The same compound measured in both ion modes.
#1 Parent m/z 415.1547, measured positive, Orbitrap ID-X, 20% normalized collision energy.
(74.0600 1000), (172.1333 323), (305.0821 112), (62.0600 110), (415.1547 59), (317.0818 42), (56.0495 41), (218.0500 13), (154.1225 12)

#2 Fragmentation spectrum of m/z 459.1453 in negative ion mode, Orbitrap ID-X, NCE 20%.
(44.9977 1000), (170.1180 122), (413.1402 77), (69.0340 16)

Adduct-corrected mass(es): 414.1474 from 415.1547 as [M+H]+, 414.1471 from 459.1453 as [M+HCOO]-.
Q: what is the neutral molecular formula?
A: C20H28Cl2N2O3
Q: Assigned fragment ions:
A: from the [M+HCOO]- precursor, 413.1402 C20H27Cl2N2O3-; 170.1180 C9H16NO2-
Q: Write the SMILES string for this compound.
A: CC(C)(CNC(=O)N1CCOC2(CCOCC2)CC1)c1ccc(Cl)c(Cl)c1
